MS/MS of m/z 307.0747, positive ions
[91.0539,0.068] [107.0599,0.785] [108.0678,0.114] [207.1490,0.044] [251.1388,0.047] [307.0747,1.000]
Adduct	[M+H]+
Formula	C14H14N2O4S
Fragments	108.0678 C6H8N2+; 107.0599 C6H7N2+; 91.0539 C7H7+
Smiles	Nc1ccc(NS(=O)(=O)c2ccc3c(c2)OCCO3)cc1
Instrument	Orbitrap ID-X
Collision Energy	NCE 20%
